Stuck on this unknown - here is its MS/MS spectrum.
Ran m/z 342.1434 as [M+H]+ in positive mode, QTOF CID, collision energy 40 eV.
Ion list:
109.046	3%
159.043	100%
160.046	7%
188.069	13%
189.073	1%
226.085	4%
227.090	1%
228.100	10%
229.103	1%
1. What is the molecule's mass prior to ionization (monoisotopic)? 341.1351
2. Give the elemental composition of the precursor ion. C16H19F3N3O2+
3. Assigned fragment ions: 228.100 C12H13F3N+; 226.085 C12H11F3N+; 188.069 C9H9F3N+; 159.043 C8H6F3+
4. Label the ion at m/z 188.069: C9H9F3N+
5. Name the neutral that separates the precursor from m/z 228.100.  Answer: C4H6N2O2
6. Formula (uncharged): C16H18F3N3O2
7. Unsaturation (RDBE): 8
8. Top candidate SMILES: Cn1cc(OC2CN(Cc3cccc(C(F)(F)F)c3)CC2O)cn1
9. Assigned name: (3R,4R)-4-[(1-methyl-1H-pyrazol-4-yl)oxy]-1-{[3-(trifluoromethyl)phenyl]methyl}pyrrolidin-3-ol
